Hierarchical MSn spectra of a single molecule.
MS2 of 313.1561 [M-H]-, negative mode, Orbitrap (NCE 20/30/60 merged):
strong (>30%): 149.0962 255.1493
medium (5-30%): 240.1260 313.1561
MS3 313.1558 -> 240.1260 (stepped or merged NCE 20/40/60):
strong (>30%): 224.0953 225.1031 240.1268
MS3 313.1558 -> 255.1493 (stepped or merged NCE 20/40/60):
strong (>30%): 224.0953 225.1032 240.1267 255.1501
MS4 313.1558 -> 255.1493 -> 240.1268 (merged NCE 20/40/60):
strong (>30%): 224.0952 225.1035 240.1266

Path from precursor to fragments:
C18H21N2O3- -(C3H5O2)-> C15H16N2O-
C18H21N2O3- -(C2H2O2)-> C16H19N2O- -(CH3)-> C15H16N2O-
Formula	C18H22N2O3
Smiles	C(=O)(COc1ccc(C(C)(C)C)cc1)Nc1ccc(OC)nc1
